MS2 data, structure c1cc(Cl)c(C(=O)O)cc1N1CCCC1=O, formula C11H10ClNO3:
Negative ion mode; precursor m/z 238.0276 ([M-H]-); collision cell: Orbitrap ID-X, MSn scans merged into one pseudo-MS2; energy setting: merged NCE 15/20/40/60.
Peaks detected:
41.9983   3 = CNO-; 55.0187   2 = C3H3O-; 111.0006   2 = C6H4Cl-; 130.0188   12; 150.0113   13 = C8H5ClN-; 166.0425   100 = C9H9ClN-; 194.0372   54 = C10H9ClNO-; 238.0268   24 = C11H9ClNO3-
